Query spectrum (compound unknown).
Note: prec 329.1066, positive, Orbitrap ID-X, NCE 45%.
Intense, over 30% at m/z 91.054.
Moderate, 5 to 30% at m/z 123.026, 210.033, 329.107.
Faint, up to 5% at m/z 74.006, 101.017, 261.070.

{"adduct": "[M+H]+", "formula": "C16H16N4O2S", "smiles": "Cc1nsc(N2CC3C(=O)N(Cc4ccccc4)C(=O)C3C2)n1"}
